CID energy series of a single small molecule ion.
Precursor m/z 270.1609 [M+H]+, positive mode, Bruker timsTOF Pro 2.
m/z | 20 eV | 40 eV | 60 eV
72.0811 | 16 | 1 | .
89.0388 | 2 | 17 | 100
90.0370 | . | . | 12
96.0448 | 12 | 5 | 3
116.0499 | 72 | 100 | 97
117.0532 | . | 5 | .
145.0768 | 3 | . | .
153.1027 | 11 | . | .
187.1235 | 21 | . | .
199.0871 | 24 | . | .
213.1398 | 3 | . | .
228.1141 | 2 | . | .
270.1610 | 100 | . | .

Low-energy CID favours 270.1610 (C16H20N3O+), whereas high-energy CID favours 89.0388 (C7H5+).
{"fragments": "199.0871 C12H11N2O+; 187.1235 C12H15N2+; 153.1027 C8H13N2O+; 116.0499 C8H6N+; 96.0448 C5H6NO+; 89.0388 C7H5+; 72.0811 C4H10N+", "formula": "C16H19N3O", "smiles": "CCCN(Cc1ccc(C#N)cc1)Cc1cc(C)no1"}
